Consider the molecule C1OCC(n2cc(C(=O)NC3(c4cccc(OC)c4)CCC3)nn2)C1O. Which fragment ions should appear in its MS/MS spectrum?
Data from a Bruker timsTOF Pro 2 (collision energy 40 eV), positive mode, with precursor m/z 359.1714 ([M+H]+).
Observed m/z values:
| m/z | rel. int. | ion |
|---|---|---|
| 69.034 | 4 | C4H5O+ |
| 85.040 | 6 |  |
| 87.044 | 9 | C4H7O2+ |
| 90.048 | 5 | C7H6+ |
| 91.055 | 21 | C7H7+ |
| 105.069 | 6 | C8H9+ |
| 107.049 | 9 | C7H7O+ |
| 118.043 | 6 | C6H4N3+ |
| 119.051 | 11 | C8H7O+ |
| 121.066 | 22 | C8H9O+ |
| 129.071 | 13 | C10H9+ |
| 131.050 | 7 | C9H7O+ |
| 131.086 | 9 | C10H11+ |
| 133.066 | 97 | C9H9O+ |
| 146.074 | 26 |  |
| 161.097 | 100 | C11H13O+ |
| 182.058 | 10 | C7H8N3O3+ |
